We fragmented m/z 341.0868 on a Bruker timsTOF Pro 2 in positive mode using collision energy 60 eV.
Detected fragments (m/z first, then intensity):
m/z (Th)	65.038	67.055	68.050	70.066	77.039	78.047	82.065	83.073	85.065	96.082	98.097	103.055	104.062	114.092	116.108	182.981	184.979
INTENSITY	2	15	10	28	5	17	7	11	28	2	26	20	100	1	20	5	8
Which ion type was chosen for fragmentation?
[M+H]+
Best-fit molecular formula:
C15H21BrN2O2
Peak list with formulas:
116.108 C6H14NO+, 104.062 C8H8+, 103.055 C8H7+, 98.097 C6H12N+, 85.065 C5H9O+, 78.047 C6H6+, 70.066 C4H8N+, 67.055 C5H7+
Indicative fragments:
77.039 = phenyl
Compound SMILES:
CC(NC(=O)N(C)CC1CCCO1)c1ccc(Br)cc1
